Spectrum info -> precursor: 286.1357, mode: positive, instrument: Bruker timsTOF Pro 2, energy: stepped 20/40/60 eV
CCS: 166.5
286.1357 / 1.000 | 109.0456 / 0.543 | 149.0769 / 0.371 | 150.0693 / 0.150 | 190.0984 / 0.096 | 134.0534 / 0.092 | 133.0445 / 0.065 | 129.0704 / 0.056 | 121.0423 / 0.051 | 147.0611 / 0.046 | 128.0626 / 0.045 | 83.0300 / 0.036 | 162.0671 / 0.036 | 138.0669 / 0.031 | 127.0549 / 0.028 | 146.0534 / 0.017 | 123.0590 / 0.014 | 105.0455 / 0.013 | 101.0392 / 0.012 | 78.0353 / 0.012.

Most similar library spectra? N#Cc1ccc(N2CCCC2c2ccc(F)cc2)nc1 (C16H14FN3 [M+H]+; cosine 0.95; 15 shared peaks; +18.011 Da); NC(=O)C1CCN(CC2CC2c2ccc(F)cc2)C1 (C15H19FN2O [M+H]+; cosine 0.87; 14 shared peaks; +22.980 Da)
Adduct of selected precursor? [M+H]+
What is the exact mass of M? 285.1277
Proposed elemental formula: C16H16FN3O
Annotate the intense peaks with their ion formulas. 190.0984 C10H12N3O+; 162.0671 C8H8N3O+; 149.0769 C10H10F+; 147.0611 C10H8F+; 134.0534 C9H7F+; 133.0445 C9H6F+; 129.0704 C10H9+; 109.0456 C7H6F+
Structure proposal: NC(=O)c1ccnc(N2CCCC2c2ccc(F)cc2)c1
